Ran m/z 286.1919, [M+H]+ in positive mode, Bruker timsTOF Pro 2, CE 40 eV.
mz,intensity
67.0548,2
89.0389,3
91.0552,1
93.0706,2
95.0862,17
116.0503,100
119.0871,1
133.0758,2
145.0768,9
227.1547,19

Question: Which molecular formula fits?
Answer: C17H23N3O
Question: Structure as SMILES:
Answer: N#Cc1ccc(CNC(CC(N)=O)C2CCCCC2)cc1
